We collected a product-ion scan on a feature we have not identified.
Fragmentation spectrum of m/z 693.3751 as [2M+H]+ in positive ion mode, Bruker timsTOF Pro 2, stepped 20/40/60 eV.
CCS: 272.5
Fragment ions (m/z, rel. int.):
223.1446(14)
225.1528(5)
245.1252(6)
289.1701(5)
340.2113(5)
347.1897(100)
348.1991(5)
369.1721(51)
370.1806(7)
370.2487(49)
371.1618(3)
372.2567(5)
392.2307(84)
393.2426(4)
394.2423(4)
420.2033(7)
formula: C18H26N4OS
smiles: Cc1nc(C)c(C(C)NC(=O)c2cc(C3CC3)nn2C(C)(C)C)s1
